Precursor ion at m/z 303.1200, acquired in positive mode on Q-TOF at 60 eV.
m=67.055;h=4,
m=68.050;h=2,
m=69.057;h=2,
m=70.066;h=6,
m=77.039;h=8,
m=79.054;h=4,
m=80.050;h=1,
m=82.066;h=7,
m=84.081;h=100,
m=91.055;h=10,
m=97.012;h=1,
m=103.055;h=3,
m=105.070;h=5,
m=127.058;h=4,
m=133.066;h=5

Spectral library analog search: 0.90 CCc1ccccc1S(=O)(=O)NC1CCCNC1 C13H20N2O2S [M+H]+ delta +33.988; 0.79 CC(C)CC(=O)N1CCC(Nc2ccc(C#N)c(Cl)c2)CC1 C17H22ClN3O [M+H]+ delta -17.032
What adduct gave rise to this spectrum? [M+H]+
Molecule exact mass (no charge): 302.1123
MolecularFormula: C13H22N2O2S2
Inferred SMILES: CC(C)(C)c1ccc(S(=O)(=O)NC2CCCNC2)s1
Which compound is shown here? 5-tert-butyl-N-[(3S)-piperidin-3-yl]thiophene-2-sulfonamide
